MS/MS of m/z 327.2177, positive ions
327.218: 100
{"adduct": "[M+H]+", "candidate_formulas": "C9H24F2N10O (+0.5 ppm), C19H26N4O (-0.7 ppm), C11H28ClFN8 (-1.6 ppm), C12H23FN10 (+4.0 ppm), C16H32F2O2S (+4.0 ppm); 11 CHNOPSFCl formulas within 5 ppm", "formula": "C19H26N4O", "instrument": "Orbitrap ID-X", "collision_energy": "20% (normalized)"}
